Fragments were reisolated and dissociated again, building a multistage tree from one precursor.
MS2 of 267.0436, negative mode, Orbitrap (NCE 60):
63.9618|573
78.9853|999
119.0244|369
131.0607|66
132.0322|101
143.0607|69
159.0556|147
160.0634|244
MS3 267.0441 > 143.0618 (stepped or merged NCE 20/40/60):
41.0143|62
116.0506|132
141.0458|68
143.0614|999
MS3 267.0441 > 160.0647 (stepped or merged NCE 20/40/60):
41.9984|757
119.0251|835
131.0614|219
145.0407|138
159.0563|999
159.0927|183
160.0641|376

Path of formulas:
C11H11N2O4S- -(C2H4O4S)-> C9H7N2-
C11H11N2O4S- -(C2H3O3S)-> C9H8N2O-
Question: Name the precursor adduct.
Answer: [M-H]-
Question: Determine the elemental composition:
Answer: C11H12N2O4S
Question: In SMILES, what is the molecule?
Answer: CS(=O)(=O)c1ncc(C#CCCCC(=O)O)cn1
Question: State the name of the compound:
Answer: 6-(2-(Methylsulfonyl)pyrimidin-5-yl)hex-5-ynoic acid
